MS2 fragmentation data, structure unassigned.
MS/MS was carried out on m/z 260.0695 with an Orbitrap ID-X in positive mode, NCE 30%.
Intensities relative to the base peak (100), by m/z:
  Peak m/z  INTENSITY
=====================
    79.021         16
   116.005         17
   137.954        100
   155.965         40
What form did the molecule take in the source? [M+Na]+. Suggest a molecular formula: C12H12FNO3. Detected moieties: carboxylic acid, amide, benzene ring, aryl fluoride. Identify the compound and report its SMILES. Cc1ccc(F)c(C(=O)NC2(C(=O)O)CC2)c1.
